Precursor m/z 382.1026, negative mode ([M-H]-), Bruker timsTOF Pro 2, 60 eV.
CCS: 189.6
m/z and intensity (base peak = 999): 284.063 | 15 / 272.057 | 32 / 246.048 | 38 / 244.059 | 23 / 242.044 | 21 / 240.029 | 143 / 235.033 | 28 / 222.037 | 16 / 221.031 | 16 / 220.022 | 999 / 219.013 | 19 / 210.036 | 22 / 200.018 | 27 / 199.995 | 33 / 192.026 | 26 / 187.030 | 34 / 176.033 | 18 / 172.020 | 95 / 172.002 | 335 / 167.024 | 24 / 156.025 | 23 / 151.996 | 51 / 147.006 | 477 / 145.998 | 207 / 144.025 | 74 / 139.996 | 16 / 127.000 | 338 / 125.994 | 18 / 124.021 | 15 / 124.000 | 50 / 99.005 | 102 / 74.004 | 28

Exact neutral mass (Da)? 383.1093. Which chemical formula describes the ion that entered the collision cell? C17H15F3N3O4-. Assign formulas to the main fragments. 240.029 C11H5F3NO2-; 220.022 C11H4F2NO2-; 199.995 C8HF3NO2-; 172.002 C7HF3NO-; 147.006 C6H2F3O-; 145.998 C6HF3O-; 127.000 C6HF2O-; 99.005 C5HF2-. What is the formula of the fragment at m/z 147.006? C6H2F3O-. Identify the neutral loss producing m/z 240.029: C6H10N2O2. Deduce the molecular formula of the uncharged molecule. C17H16F3N3O4. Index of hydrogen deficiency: 10. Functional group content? amide, phenol, methoxy, benzene ring, pyrrolidine, aryl fluoride. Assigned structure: COC1CC(c2nc(C3CC3)no2)N(C(=O)c2cc(F)c(F)c(O)c2F)C1. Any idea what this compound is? 3-[(2R,4S)-2-(3-cyclopropyl-1,2,4-oxadiazol-5-yl)-4-methoxypyrrolidine-1-carbonyl]-2,5,6-trifluorophenol.
